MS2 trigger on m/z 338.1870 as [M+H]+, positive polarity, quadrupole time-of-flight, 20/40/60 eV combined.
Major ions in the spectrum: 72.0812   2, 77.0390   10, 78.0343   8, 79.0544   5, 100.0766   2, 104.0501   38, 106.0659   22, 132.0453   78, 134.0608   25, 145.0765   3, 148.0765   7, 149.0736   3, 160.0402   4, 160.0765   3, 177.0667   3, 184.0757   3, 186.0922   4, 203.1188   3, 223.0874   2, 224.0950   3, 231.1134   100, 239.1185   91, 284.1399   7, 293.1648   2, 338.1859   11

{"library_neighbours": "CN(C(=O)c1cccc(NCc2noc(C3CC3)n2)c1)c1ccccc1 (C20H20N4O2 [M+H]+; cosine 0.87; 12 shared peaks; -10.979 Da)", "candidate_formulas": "C17H24FN3O3 (-1.3 ppm), C20H23N3O2 (+2.1 ppm), C19H28ClNO2 (-3.4 ppm), C13H20FN9O (+6.6 ppm), C16H29ClFNO3 (-6.8 ppm); 30 CHNOPSFCl formulas within 10 ppm", "formula": "C20H23N3O2", "fragments": "239.1185 C15H15N2O+, 231.1134 C13H15N2O2+, 132.0453 C8H6NO+", "groups": "amide; aniline nitrogen; benzene ring", "smiles": "CN(C(=O)c1cccc(NCC(=O)NCC2CC2)c1)c1ccccc1"}
